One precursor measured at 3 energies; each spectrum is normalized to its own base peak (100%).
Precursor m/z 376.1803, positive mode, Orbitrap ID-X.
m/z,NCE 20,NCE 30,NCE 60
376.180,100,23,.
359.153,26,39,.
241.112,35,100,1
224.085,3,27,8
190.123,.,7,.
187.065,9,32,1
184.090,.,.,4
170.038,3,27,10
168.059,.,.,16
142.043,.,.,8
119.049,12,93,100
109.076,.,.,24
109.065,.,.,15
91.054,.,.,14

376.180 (C18H26N5O2S+) rules the low-energy spectrum, and 119.049 (C8H7O+) rules the high-energy one.
In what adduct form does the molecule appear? [M+H]+. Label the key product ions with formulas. 359.153 C18H23N4O2S+; 241.112 C10H17N4OS+; 224.085 C10H14N3OS+; 187.065 C6H11N4OS+; 170.038 C6H8N3OS+; 119.049 C8H7O+; 91.054 C7H7+. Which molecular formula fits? C18H25N5O2S. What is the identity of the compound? N-(1-{5-[(2-amino-2-oxoethyl)sulfanyl]-4-ethyl-4H-1,2,4-triazol-3-yl}-2-methylpropyl)-3-methylbenzamide. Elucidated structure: CCn1c(SCC(N)=O)nnc1C(NC(=O)c1cccc(C)c1)C(C)C.
